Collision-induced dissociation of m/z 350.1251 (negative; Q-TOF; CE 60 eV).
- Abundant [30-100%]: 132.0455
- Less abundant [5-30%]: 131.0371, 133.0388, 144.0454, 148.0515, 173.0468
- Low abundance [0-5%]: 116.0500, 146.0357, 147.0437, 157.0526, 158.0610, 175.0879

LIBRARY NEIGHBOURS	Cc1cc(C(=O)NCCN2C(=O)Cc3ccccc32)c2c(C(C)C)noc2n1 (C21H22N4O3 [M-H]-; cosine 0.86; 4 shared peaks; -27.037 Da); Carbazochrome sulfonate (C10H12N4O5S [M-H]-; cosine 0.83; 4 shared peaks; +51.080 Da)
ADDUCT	[M-H]-
CANDIDATE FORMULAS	C18H17N5O3 (-2.2 ppm), C17H25Cl2F2N (-2.4 ppm), C18H22FNO3S (+5.5 ppm); 67 CHNOPSFCl formulas within 10 ppm
FORMULA	C18H17N5O3
PRECURSOR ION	C18H16N5O3-
FRAGMENTS	173.0468 C8H5N4O-, 148.0515 C7H6N3O-, 133.0388 C7H5N2O-, 132.0455 C8H6NO-, 131.0371 C6H3N4-
NAME	4-hydroxy-1-methyl-N-[2-(2-oxo-2,3-dihydro-1H-indol-1-yl)ethyl]-1H-pyrazolo[3,4-b]pyridine-5-carboxamide
SMILES	Cn1ncc2c(O)c(C(=O)NCCN3C(=O)Cc4ccccc43)cnc21
